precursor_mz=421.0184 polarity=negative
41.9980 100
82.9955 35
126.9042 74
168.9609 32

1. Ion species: [M-H]-
2. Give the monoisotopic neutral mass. 422.0259
3. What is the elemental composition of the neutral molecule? C19H16Cl2N2O3S
4. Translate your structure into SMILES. O=C(NCCCNC(=O)c1cccs1)c1ccc(-c2ccc(Cl)c(Cl)c2)o1
5. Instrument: Orbitrap ID-X
6. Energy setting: 60% (normalized)
